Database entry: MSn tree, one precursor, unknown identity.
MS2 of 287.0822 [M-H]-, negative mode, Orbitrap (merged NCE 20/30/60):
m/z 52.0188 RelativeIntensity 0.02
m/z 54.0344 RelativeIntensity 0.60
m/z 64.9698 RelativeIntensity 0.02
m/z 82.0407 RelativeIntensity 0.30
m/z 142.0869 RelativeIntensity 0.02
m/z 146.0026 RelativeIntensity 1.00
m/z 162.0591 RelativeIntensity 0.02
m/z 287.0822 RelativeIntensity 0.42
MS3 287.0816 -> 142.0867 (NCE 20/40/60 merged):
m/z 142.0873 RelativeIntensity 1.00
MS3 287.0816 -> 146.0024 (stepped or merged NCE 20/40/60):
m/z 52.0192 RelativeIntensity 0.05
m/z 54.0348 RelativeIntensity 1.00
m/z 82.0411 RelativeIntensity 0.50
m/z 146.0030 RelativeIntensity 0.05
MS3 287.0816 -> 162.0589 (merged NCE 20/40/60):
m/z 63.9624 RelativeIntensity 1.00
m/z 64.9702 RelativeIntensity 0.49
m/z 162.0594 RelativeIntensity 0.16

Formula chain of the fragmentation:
C10H15N4O4S- -(C3H3N3O2S)-> C7H12NO2-
C10H15N4O4S- -(C7H11NO2)-> C3H4N3O2S-
C10H15N4O4S- -(C4H3N3O2)-> C6H12NO2S-
Formula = C10H16N4O4S
Smiles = Cn1nncc1S(=O)(=O)N1CCC(C)(C)C1C(=O)O
